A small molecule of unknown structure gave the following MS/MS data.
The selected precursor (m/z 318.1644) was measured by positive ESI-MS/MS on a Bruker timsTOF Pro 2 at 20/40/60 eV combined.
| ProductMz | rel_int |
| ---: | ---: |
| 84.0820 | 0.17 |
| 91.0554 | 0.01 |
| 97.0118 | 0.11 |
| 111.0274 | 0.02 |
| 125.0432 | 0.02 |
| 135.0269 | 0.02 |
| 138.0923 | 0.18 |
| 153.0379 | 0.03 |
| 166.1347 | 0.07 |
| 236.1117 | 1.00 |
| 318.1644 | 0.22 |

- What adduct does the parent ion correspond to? [M+H]+
- Best-fit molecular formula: C17H23N3OS
- What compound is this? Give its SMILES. Cc1cnn(CC2CCCN2C(=O)CCCc2cccs2)c1
- Molecule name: 1-{2-[(4-methyl-1H-pyrazol-1-yl)methyl]pyrrolidin-1-yl}-4-(thiophen-2-yl)butan-1-one
